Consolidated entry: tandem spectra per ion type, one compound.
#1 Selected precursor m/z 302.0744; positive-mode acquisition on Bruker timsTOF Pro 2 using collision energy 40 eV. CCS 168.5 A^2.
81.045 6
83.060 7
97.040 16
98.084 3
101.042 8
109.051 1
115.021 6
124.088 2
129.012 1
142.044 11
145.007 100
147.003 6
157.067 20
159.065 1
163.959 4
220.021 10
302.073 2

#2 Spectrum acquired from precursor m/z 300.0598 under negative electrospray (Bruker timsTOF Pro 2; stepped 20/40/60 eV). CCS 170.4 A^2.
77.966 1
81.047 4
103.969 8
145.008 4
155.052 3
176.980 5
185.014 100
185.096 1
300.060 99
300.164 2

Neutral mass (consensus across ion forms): 301.0671 from 302.0744 as [M+H]+; 301.0671 from 300.0598 as [M-H]-
formula: C10H15N5O2S2
fragments: from the [M+H]+ precursor, 220.021 C6H10N3O2S2+; 145.007 C4H5N2O2S+; 142.044 C5H8N3S+; 83.060 C4H7N2+; 81.045 C4H5N2+
smiles: Cn1cc(S(=O)(=O)Nc2nnc(C(C)(C)C)s2)cn1
